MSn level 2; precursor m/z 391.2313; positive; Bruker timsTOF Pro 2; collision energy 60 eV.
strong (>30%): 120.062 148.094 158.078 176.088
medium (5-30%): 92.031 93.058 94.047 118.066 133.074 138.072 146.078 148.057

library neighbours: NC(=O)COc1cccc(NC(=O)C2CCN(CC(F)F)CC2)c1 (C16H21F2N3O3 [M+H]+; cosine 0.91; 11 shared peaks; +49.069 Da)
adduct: [M+H]+
formula: C21H28F2N4O
smiles: N1(C(=O)C2CCN(CC(F)F)CC2)CCCC(Cn2cnc3ccccc32)C1
